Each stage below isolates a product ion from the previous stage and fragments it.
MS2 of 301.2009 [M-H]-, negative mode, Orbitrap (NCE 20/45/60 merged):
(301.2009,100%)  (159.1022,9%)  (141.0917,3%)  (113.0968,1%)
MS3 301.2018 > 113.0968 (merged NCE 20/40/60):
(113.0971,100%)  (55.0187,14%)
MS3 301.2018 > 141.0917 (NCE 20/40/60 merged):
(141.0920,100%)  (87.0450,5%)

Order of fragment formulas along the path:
C16H29O5- -(C9H16O4)-> C7H13O-
C16H29O5- -(C8H16O3)-> C8H13O2-
formula: C16H30O5
class: Fatty Acyls / Fatty acids and conjugates
smiles: CC(C)(CCCCOCCCCC(C)(C)C(=O)O)C(=O)O
name: Gemcabene
